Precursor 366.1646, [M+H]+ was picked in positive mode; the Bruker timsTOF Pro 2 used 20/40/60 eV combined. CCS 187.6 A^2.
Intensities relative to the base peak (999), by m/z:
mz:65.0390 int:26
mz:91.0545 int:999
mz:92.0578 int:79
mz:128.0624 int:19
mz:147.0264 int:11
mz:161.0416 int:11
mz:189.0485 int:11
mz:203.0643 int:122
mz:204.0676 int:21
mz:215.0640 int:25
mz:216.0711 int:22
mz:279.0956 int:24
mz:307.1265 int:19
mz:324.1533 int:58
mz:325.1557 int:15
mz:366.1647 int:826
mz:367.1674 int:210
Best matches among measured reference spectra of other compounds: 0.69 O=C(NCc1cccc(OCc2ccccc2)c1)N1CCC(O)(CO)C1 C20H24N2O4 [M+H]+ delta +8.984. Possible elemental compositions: C10H20FN9O5 (+0.5 ppm), C21H23N3OS (+3.1 ppm), C13H24F5N3OS (+3.6 ppm); 70 CHNOPSFCl formulas within 10 ppm. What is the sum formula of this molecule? C21H23N3OS. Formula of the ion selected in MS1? C21H24N3OS+. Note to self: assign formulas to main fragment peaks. 324.1533 C19H22N3S+, 203.0643 C11H11N2S+, 91.0545 C7H7+. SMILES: CC(=O)NCCCc1ccc(-c2csc(NCc3ccccc3)n2)cc1.
